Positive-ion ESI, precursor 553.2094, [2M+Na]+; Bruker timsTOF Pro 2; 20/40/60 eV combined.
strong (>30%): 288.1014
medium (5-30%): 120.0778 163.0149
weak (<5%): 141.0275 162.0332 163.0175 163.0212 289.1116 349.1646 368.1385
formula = C14H16FNO3
precursor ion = C28H32F2N2NaO6+
smiles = O=C(NC1(C(=O)O)CCCCC1)c1ccccc1F
